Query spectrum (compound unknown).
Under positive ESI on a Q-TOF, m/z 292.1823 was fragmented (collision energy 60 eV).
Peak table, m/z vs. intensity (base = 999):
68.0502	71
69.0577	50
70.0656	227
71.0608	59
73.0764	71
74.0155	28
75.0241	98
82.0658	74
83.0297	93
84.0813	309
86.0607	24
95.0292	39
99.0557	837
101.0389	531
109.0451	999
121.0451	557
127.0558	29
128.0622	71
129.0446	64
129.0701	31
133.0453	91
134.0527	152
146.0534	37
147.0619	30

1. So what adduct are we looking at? [M+H]+
2. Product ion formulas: 121.0451 C8H6F+; 109.0451 C7H6F+; 99.0557 C4H7N2O+
3. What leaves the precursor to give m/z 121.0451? C8H17N3O
4. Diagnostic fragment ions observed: 109.0451 = fluorobenzyl, 70.0656 = pyrrolinium (proline/pyrrolidine immonium)
5. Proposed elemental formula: C16H22FN3O
6. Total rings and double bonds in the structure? 7
7. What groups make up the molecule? secondary amine, urea, benzene ring, pyrrolidine, aryl fluoride
8. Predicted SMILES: CNC1CCN(C(=O)NCC2(c3ccc(F)cc3)CC2)C1
9. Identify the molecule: N-{[1-(4-fluorophenyl)cyclopropyl]methyl}-3-(methylamino)pyrrolidine-1-carboxamide
